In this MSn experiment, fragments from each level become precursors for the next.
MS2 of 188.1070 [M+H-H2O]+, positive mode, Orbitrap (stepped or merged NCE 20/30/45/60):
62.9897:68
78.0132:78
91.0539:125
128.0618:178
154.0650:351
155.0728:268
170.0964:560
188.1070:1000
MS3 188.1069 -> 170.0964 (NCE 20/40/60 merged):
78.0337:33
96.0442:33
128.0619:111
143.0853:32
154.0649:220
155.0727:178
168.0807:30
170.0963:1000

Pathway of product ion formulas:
C12H14NO+ -(H2O)-> C12H12N+
{"formula": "C12H15NO2", "smiles": "Cc1ccc(N2CCCC2)c(C(=O)O)c1", "name": "5-methyl-2-(pyrrolidin-1-yl)benzoic acid"}
